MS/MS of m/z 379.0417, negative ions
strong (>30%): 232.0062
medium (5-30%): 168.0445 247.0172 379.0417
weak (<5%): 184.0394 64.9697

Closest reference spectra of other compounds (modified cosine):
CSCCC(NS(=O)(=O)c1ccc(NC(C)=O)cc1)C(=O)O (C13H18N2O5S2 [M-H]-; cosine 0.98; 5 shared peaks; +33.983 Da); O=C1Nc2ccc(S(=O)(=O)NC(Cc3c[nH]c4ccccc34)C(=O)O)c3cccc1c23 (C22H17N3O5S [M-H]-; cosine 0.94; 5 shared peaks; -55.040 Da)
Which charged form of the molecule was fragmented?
[M-H]-
Molecular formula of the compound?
C16H16N2O5S2
Formula, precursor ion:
C16H15N2O5S2-
What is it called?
methyl-N-[(2-oxo-1,2-dihydrobenzo[cd]indol-6-yl)sulfonyl]homocysteine
Elucidated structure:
c1ccc2c(S(=O)(=O)NC(CCSC)C(=O)O)ccc3c2c1C(=O)N3
Which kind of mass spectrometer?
Orbitrap ID-X
Energy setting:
NCE 30%
